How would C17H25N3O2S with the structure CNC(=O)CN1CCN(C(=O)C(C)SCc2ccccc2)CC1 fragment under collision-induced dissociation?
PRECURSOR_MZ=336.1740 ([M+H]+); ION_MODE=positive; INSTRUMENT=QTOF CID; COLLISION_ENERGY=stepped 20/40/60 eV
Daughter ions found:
strong: m/z 91.054; 99.092; 158.129; 336.175
medium: m/z 117.070; 277.138
weak: m/z 65.039; 70.065; 97.076; 151.058; 156.048; 184.145
